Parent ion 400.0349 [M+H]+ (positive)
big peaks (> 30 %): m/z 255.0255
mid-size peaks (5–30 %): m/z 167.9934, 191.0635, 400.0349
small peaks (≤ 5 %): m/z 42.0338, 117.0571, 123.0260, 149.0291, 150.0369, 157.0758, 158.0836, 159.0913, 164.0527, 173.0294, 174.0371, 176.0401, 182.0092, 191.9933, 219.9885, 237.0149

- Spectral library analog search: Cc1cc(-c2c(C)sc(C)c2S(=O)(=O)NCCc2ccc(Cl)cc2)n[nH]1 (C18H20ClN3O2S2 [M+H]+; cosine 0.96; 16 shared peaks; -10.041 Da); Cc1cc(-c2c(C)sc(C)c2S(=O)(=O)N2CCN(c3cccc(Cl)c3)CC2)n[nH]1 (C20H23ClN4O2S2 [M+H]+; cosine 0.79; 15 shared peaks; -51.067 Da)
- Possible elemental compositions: C16H15ClFN3O2S2 (-0.5 ppm), C21H9ClF3NO2 (+0.6 ppm), C18H10ClN3O6 (+4.5 ppm); 111 CHNOPSFCl formulas within 5 ppm
- Elemental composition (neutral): C16H15ClFN3O2S2
- Parent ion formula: C16H16ClFN3O2S2+
- Output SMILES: c1(C)sc(C)c(-c2cc(C)[nH]n2)c1S(=O)(=O)Nc1ccc(F)c(Cl)c1
- Instrument: Orbitrap ID-X
- Collision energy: NCE 15/20/30/60 merged
